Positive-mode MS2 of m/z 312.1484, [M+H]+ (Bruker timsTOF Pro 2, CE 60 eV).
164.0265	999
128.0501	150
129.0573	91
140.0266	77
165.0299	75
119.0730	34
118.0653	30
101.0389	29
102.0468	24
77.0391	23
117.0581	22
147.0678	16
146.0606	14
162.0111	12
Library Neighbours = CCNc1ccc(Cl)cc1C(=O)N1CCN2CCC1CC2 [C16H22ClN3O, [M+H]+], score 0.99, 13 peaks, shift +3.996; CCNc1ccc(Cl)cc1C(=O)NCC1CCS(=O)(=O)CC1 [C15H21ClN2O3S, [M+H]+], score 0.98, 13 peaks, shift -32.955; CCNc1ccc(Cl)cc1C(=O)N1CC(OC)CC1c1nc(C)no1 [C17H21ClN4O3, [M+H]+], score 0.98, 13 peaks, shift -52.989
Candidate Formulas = C15H22ClN3O2 (+3.4 ppm), C13H18FN5O3 (+5.6 ppm), C8H19ClFN9O (+8.4 ppm), C9H21N5O7 (-9.6 ppm), C12H22FNO7 (+9.9 ppm); 30 CHNOPSFCl formulas within 10 ppm
Formula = C15H22ClN3O2
Diagnostic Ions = 77.0391 = phenyl
Name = 2-{[5-chloro-2-(ethylamino)phenyl]formamido}-N,3-dimethylbutanamide
Smiles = CCNc1ccc(Cl)cc1C(=O)NC(C(=O)NC)C(C)C
